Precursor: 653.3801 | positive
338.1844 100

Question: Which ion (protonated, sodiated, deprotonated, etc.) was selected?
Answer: [2M+Na]+
Question: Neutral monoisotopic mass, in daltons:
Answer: 315.1947
Question: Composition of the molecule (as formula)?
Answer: C18H25N3O2
Question: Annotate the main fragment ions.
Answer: 338.1844 C18H25N3NaO2+
Question: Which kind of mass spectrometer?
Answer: Bruker timsTOF Pro 2
Question: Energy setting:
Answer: 20/40/60 eV combined
Question: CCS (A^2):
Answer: 255.0
